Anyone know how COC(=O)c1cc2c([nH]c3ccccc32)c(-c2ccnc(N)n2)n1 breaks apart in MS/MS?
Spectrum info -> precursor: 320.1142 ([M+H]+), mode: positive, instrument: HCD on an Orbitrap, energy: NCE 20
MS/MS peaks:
<peaks>
320.114, 100%
278.104, 15%
306.099, 15%
</peaks>
